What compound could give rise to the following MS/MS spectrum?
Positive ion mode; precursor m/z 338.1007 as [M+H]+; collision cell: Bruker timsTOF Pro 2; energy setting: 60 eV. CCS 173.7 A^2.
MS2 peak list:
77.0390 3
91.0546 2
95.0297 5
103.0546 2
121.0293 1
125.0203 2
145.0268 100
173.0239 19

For [M+H]+ the neutral molecule weighs 338.1007 - 1.0073 = 337.0934.
82 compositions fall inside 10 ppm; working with C17H14F3NO3 (+2.5 ppm; RDBE 10).
Consistent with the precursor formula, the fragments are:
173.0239 C10H5O3+, loss of C7H10F3N
145.0268 C7H4F3+, loss of C10H11NO3
Correct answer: c1ccc2c(c1)OCC(CNC(=O)c1ccc(C(F)(F)F)cc1)O2 with formula C17H14F3NO3
